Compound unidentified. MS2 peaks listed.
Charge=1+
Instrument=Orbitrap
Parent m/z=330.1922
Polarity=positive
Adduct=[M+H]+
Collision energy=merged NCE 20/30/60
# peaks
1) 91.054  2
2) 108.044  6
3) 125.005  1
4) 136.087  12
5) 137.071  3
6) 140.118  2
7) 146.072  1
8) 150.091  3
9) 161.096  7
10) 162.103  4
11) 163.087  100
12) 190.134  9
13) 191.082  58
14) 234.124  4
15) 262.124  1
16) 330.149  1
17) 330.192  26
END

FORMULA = C17H23N5O2
SMILES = Cc1cc(C)n(CCNC(=O)C(C)n2nc3c(cc2=O)CCC3)n1
